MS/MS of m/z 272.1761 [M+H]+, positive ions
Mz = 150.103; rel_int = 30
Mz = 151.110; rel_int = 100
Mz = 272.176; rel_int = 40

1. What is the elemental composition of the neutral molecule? C16H21N3O
2. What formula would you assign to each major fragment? 151.110 C8H13N3+, 150.103 C8H12N3+
3. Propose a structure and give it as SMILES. Cc1cccc(OC(C)c2nnc3n2CCCC3)c1C
4. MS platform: Orbitrap ID-X
5. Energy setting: 20% (normalized)
